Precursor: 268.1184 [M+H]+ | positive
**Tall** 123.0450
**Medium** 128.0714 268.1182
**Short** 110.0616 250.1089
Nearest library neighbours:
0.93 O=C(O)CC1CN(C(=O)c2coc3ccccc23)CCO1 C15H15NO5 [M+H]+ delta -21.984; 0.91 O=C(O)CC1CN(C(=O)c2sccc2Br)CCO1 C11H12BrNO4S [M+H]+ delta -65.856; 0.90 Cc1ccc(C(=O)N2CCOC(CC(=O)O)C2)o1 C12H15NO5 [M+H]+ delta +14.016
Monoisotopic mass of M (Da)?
267.1107
What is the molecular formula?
C13H17NO5
What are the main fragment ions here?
250.1089 C13H16NO4+, 128.0714 C6H10NO2+, 123.0450 C7H7O2+
Functional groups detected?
carboxylic acid, amide, morpholine, furan
SMILES:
Cc1cc(C)c(C(=O)N2CCOC(CC(=O)O)C2)o1
Name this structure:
2-[4-(3,5-dimethylfuran-2-carbonyl)morpholin-2-yl]acetic acid
Which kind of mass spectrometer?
Bruker timsTOF Pro 2
Energy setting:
20 eV
Collision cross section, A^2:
157.1
